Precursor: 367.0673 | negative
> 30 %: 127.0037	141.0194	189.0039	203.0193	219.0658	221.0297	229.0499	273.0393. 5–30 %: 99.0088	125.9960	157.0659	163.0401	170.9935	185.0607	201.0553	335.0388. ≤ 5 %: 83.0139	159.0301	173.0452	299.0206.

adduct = [M-H]-
formula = C16H16O10
fragments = 273.0393 C14H9O6-; 229.0499 C13H9O4-; 189.0039 C6H5O7-; 141.0194 C6H5O4-; 127.0037 C5H3O4-
diagnostic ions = 163.0401 = coumarate
groups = carboxylic acid, ester, phenol, alcohol, methoxy, benzene ring
smiles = COC(=O)C(O)(CC(=O)O)C(OC(=O)C=Cc1ccc(O)cc1)C(=O)O
name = 3-hydroxy-2-[(E)-3-(4-hydroxyphenyl)prop-2-enoyl]oxy-3-methoxycarbonylpentanedioic acid
instrument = Orbitrap ID-X
collision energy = NCE 15
